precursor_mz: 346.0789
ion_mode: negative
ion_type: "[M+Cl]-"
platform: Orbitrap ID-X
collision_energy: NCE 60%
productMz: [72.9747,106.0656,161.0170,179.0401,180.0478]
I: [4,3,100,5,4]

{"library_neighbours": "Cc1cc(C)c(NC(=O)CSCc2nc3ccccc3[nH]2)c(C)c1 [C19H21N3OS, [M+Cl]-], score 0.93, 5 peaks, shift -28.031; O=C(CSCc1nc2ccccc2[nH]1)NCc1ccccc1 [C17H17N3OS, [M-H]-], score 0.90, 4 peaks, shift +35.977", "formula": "C17H17N3OS", "precursor_ion": "C17H17ClN3OS-", "fragments": "106.0656 C7H8N-; 72.9747 C2HOS-", "groups": "amide; thioether; benzene ring; imidazole", "smiles": "[nH]1c(CSCC(=O)Nc2ccc(C)cc2)nc2ccccc12", "name": "2-[(1H-benzimidazol-2-ylmethyl)sulfanyl]-N-(4-methylphenyl)acetamide"}
